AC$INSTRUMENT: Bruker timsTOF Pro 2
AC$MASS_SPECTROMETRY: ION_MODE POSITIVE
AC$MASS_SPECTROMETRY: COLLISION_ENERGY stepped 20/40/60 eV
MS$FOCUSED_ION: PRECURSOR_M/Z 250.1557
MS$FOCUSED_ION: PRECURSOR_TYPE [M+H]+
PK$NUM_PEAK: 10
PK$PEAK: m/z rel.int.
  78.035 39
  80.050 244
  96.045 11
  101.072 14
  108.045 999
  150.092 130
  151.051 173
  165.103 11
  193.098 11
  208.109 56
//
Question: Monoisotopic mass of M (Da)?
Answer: 249.1477
Question: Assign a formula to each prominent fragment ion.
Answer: 208.109 C10H14N3O2+, 151.051 C7H7N2O2+, 150.092 C9H12NO+, 108.045 C6H6NO+, 80.050 C5H6N+, 78.035 C5H4N+
Question: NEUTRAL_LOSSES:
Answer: C3H6 (propene) to 208.109
Question: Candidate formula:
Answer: C13H19N3O2
Question: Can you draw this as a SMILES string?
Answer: C1CN(C(=O)NCc2cccnc2OC(C)C)C1
